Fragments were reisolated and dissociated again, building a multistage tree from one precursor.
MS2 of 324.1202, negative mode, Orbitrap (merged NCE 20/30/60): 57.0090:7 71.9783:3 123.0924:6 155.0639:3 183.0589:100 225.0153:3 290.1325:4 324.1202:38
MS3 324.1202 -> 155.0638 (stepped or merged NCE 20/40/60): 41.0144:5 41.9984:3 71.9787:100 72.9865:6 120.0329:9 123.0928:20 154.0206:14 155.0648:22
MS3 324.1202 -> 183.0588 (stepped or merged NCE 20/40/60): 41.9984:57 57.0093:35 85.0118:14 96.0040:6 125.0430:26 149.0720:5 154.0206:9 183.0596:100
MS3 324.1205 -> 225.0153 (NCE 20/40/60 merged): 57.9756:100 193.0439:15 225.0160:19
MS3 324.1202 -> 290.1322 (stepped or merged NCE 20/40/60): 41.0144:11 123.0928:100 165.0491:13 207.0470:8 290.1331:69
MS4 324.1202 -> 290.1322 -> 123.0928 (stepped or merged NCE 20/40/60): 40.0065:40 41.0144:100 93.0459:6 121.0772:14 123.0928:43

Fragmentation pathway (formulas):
C15H22N3OS2- -(C8H11NOS)-> C7H11N2S-
C15H22N3OS2- -(C7H11NS)-> C8H11N2OS-
C15H22N3OS2- -(C6H13N)-> C9H9N2OS2-
C15H22N3OS2- -(H2S)-> C15H20N3OS-
Q: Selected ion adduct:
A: [M-H]-
Q: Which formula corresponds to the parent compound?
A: C15H23N3OS2
Q: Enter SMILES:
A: CCc1c(C(=O)NNC(=S)NC2CCCCC2)csc1C
Q: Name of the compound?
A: N-cyclohexyl-2-[(4-ethyl-5-methyl-3-thienyl)carbonyl]hydrazinecarbothioamide
